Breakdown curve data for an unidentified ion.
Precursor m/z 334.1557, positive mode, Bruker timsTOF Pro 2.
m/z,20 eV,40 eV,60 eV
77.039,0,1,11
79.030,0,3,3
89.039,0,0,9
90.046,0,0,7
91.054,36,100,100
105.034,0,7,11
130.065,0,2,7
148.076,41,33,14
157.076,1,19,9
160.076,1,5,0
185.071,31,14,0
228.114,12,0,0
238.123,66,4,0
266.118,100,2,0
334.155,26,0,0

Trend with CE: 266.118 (C17H16NO2+) dominant early, 91.054 (C7H7+) dominant late.
Q: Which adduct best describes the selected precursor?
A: [M+H]+
Q: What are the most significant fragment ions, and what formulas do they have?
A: 266.118 C17H16NO2+, 238.123 C16H16NO+, 228.114 C13H14N3O+, 185.071 C11H9N2O+, 157.076 C10H9N2+, 148.076 C9H10NO+, 105.034 C7H5O+, 91.054 C7H7+
Q: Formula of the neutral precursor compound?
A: C20H19N3O2
Q: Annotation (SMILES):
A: O=C(c1ccc(Cn2cccn2)cc1)N1CCOc2ccccc2C1
